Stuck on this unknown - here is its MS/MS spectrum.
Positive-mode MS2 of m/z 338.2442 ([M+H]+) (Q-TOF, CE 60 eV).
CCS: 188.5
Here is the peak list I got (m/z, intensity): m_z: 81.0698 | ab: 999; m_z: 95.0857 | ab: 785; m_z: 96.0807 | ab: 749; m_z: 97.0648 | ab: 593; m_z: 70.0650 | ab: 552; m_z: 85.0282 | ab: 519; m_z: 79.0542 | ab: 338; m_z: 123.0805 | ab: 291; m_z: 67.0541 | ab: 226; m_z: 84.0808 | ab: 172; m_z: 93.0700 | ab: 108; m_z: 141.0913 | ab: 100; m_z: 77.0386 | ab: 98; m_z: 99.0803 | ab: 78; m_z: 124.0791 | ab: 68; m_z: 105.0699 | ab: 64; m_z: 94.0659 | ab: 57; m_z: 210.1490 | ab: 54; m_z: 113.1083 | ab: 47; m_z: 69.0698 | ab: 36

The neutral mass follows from [M+H]+ as 338.2442 - 1.0073 = 337.2369 Da.
Formula: C18H31N3O3, +1.1 ppm, RDBE 5 (one of 16 candidates at 10 ppm).
Product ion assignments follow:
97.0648 C6H9O+, loss of C12H23N3O2
96.0807 C6H10N+, loss of C12H22N2O3
95.0857 C7H11+, loss of C11H21N3O3
85.0282 C4H5O2+, loss of C14H27N3O
81.0698 C6H9+, loss of C12H23N3O3
79.0542 C6H7+, loss of C12H25N3O3
70.0650 C4H8N+, loss of C14H24N2O3
Candidate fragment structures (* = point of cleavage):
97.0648 *CC1CCCCO1
96.0807 *CN1CCC(*)CC1
Candidate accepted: O=C(CCC1CCCCO1)NC1CCN(CC(=O)NC2CC2)CC1, C18H31N3O3.
